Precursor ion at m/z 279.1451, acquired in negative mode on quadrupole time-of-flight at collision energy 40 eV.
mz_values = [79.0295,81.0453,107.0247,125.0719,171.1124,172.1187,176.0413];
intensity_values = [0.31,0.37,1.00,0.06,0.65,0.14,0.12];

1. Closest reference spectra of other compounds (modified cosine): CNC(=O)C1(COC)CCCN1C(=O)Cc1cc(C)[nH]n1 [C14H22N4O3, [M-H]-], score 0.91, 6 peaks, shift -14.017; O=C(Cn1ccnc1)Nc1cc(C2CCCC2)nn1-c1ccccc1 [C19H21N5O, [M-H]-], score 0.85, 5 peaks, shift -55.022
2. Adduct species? [M-H]-
3. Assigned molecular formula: C13H20N4O3
4. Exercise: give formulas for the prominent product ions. 171.1124 C8H15N2O2-; 125.0719 C6H9N2O-; 107.0247 C5H3N2O-; 81.0453 C4H5N2-; 79.0295 C4H3N2-
5. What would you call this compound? 2-(methoxymethyl)-N-methyl-1-[2-(1H-pyrazol-5-yl)acetyl]pyrrolidine-2-carboxamide
6. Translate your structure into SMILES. CNC(=O)C1(COC)CCCN1C(=O)Cc1ccn[nH]1
